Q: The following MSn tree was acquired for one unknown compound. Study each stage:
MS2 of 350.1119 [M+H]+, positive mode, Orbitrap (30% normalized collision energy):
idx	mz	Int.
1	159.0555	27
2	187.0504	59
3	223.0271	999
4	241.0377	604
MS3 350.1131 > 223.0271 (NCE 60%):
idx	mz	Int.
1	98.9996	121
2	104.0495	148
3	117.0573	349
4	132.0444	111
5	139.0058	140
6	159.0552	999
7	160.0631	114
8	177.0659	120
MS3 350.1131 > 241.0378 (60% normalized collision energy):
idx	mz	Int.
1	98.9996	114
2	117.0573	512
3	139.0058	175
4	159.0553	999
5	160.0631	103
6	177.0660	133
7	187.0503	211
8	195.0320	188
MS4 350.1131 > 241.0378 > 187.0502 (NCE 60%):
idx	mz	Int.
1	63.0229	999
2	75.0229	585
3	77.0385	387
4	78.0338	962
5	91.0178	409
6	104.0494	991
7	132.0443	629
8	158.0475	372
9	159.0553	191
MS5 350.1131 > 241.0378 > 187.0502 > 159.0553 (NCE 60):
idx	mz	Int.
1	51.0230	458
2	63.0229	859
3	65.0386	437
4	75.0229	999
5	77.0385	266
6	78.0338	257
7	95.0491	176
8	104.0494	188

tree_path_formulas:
C14H17ClN7O2+ -(C4H9N5)-> C10H8ClN2O2+
{"formula": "C14H16ClN7O2", "smiles": "CN(C)c1n[nH]c(NC(=O)c2ccc(Cl)c(N3CCNC3=O)c2)n1"}
